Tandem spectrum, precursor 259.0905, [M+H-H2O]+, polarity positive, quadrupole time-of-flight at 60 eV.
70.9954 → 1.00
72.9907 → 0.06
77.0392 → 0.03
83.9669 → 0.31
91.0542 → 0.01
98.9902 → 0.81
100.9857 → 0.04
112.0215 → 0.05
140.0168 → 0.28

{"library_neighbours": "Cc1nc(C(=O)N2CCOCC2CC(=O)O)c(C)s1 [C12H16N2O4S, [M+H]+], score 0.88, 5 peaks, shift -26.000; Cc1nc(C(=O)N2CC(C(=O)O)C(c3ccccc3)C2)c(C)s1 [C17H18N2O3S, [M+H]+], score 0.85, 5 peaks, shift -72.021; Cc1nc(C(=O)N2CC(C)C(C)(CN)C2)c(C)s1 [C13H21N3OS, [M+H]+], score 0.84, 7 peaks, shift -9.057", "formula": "C14H16N2O2S", "fragments": "98.9902 C4H3OS+, 83.9669 C3OS+, 70.9954 C3H3S+", "diagnostic_ions": "77.0392 = phenyl", "smiles": "CC(Oc1cccc(C#N)c1)C(=O)N1CCSCC1", "name": "3-{[1-oxo-1-(thiomorpholin-4-yl)propan-2-yl]oxy}benzonitrile"}
